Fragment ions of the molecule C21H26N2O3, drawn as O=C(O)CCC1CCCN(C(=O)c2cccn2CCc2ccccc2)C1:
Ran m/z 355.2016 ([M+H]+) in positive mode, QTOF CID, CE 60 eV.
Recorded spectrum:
mass = [77.0397, 79.0553, 80.0505, 81.0709, 91.0554, 93.0709, 95.0863, 96.0819, 103.0550, 105.0706, 128.0560, 131.0499, 138.0921, 140.1079, 153.0700, 154.0662, 155.0734, 168.0815, 170.0969, 180.0814];
abundance = [20, 21, 13, 6, 7, 7, 22, 47, 44, 100, 16, 31, 6, 7, 9, 7, 10, 32, 17, 28];
CCS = 180.7
